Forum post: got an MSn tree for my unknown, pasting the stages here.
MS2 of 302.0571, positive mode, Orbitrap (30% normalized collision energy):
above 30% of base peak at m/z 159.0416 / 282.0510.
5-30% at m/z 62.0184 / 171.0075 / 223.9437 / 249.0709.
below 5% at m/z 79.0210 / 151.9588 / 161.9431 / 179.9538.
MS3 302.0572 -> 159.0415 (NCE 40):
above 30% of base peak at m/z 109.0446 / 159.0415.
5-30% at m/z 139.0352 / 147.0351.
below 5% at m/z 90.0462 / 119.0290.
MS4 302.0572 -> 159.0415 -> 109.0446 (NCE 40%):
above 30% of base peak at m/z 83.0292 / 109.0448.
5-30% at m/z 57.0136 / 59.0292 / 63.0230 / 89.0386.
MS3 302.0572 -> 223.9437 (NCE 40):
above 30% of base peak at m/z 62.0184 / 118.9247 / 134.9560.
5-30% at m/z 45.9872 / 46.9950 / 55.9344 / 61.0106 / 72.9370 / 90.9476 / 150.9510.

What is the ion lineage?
C12H11F3N3OS+ -(C4H5N3OS)-> C8H6F3+ -(CF2)-> C7H6F+
What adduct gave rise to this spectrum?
[M+H]+
Molecular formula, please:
C12H10F3N3OS
Give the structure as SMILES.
Cc1n[nH]c(SCc2cccc(C(F)(F)F)c2)nc1=O
